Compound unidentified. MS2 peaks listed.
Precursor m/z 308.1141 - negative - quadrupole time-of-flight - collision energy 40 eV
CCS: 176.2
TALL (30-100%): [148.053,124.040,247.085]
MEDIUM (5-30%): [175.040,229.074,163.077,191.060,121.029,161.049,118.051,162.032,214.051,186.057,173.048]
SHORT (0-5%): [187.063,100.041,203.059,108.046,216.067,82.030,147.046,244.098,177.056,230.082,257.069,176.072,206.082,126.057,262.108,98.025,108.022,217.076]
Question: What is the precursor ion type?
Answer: [M-H]-
Question: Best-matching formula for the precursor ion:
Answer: C15H18NO6-
Question: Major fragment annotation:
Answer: 247.085 C13H13NO4-; 191.060 C10H9NO3-; 175.040 C10H7O3-; 163.077 C10H11O2-; 161.049 C9H7NO2-; 148.053 C9H8O2-; 124.040 C6H6NO2-; 121.029 C7H5O2-
Question: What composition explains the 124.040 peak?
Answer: C6H6NO2-
Question: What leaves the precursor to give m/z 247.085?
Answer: C2H5O2
Question: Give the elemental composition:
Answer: C15H19NO6
Question: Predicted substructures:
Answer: carboxylic acid; amide; alcohol; methoxy; benzene ring
Question: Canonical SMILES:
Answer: COc1ccc2c(c1)CC(C(=O)NCC(C)(O)C(=O)O)CO2
